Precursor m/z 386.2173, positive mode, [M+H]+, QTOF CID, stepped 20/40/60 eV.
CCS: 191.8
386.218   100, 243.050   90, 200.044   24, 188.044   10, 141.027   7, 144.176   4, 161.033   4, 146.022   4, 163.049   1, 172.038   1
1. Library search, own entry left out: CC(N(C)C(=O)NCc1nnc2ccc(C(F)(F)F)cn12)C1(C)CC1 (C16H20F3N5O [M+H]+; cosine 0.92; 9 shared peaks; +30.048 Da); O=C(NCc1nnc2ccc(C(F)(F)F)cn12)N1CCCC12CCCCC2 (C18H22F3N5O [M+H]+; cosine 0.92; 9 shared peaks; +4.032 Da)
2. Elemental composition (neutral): C18H26F3N5O
3. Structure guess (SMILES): c1cc2nnc(CNC(=O)N(CC(C)C)CC(C)(C)C)n2cc1C(F)(F)F
